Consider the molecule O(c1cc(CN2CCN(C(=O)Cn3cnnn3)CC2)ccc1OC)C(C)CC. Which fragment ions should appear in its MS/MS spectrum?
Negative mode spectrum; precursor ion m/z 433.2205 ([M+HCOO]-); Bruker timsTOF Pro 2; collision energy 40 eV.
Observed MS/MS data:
W (up to 5%):
149.0497 161.0485 [C7H5N4O-] 302.1461
M (5 to 30%):
218.1178 [C13H16NO2-] 175.1243 [C11H15N2-] 318.1414
S (over 30%):
221.1293 [C12H17N2O2-] 206.1072
CCS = 205.9
